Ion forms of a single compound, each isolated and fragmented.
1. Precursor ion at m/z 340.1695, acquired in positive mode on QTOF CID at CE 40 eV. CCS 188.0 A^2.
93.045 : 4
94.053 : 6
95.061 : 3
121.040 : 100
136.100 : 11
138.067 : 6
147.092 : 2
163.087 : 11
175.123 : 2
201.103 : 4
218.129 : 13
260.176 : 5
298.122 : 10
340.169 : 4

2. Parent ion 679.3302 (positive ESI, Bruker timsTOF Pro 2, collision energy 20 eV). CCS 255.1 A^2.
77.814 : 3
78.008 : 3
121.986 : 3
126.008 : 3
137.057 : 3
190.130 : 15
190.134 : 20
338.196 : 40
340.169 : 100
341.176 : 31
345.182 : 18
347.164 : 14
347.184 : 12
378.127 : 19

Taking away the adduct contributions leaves 339.1622 from 340.1695 as [M+H]+, 339.1615 from 679.3302 as [2M+H]+.
1. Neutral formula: C16H25N3O3S
2. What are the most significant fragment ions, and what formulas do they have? from the [M+H]+ precursor, 298.122 C13H20N3O3S+, 218.129 C12H16N3O+, 163.087 C9H11N2O+, 136.100 C8H12N2+, 121.040 C6H5N2O+
3. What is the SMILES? CC(C)Nc1ccc(C(=O)NC2CCCCC2S(C)(=O)=O)cn1
